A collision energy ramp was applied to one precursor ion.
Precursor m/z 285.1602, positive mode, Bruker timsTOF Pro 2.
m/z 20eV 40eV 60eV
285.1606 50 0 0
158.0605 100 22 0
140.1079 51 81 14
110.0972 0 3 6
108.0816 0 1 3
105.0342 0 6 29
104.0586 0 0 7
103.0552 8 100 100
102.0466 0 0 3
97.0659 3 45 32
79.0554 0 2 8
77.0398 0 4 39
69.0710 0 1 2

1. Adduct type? [M+H]+
2. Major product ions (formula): 158.0605 C10H8NO+, 140.1079 C8H14NO+, 97.0659 C6H9O+, 77.0398 C6H5+
3. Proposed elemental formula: C17H20N2O2
4. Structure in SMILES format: c1ccc(-c2cnc(CN3CCC4(CCOC4)C3)o2)cc1
